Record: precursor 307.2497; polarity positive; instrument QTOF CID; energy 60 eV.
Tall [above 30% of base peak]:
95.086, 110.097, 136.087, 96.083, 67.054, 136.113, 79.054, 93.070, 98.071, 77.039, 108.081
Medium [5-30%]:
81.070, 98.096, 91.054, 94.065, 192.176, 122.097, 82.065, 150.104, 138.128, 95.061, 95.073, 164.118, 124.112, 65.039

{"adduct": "[M+H]+", "neutral_mass": "306.2420", "precursor_ion": "C17H31N4O+", "fragments": "136.087 C7H10N3+; 110.097 C7H12N+; 95.086 C7H11+", "formula": "C17H30N4O", "rdbe": "5", "groups": "alcohol, tertiary amine, piperidine", "smiles": "c1(C)nc(C)n(CC2CCCN(CC3(O)CCCCC3)C2)n1"}
